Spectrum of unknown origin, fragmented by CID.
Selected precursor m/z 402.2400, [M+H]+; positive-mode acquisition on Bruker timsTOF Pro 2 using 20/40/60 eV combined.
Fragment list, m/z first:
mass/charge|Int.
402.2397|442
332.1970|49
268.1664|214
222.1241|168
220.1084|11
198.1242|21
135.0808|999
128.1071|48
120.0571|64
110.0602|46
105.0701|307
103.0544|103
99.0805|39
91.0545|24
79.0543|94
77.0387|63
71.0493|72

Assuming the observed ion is [M+H]+, M is 402.2400 - 1.0073 = 401.2327 Da.
Only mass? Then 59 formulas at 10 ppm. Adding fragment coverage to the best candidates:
C15H31N9O2S +1.4 ppm, 98%
C22H31N3O4 +3.2 ppm, 100%
C17H32ClN7O2 +5.3 ppm, 100%
C16H32N7O3P +5.7 ppm, 100%
Fragment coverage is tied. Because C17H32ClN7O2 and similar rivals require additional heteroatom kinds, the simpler C22H31N3O4 is chosen (+3.2 ppm; RDBE 9).
Main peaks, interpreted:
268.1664 C13H22N3O3+, loss of C9H10O
222.1241 C11H16N3O2+, loss of C11H16O2
135.0808 C9H11O+, loss of C13H21N3O3
105.0701 C8H9+, loss of C14H23N3O4
103.0544 C8H7+, loss of C14H25N3O4
79.0543 C6H7+, loss of C16H25N3O4
71.0493 C4H7O+, loss of C18H25N3O3
Proposed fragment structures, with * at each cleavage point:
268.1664 *N1CCC(OCC)(c2nc(C3CCCO3)no2)CC1
135.0808 *C(C)c1cccc(OC)c1
105.0701 *c1cccc(C(*)C)c1
103.0544 *c1cccc(C(*)C)c1
The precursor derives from 4-ethoxy-1-[1-(3-methoxyphenyl)ethyl]-4-{3-[(2R)-oxolan-2-yl]-1,2,4-oxadiazol-5-yl}piperidine (C22H31N3O4), SMILES CCOC1(c2nc(C3CCCO3)no2)CCN(C(C)c2cccc(OC)c2)CC1.
